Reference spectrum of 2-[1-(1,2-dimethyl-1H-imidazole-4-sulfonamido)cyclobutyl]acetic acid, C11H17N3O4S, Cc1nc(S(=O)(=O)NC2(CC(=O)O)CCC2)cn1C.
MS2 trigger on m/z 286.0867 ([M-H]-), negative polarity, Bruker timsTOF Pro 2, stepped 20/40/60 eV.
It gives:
286.087  225 = C11H16N3O4S-,
242.097  85 = C10H16N3O2S-,
226.066  53 = C9H12N3O2S-,
174.034  999 = C5H8N3O2S-,
95.049  53 = C6H7O-,
78.973  39 = HNO2S-,
77.966  37 = NO2S-
